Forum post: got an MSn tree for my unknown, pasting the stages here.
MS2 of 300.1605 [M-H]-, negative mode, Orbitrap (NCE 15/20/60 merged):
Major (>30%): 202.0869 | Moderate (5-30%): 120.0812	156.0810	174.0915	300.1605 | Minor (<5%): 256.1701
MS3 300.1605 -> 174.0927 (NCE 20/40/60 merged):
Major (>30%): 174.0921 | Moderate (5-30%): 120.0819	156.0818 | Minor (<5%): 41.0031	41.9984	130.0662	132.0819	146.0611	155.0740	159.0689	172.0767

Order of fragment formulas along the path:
C18H22NO3- -(C7H10O2)-> C11H12NO-
1. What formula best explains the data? C18H23NO3
2. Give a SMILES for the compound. Cc1ccc(C)c(NC(=O)C2CC(=O)OC23CCCCC3)c1
3. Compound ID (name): N-(2,5-dimethylphenyl)-2-oxo-1-oxaspiro[4.5]decane-4-carboxamide
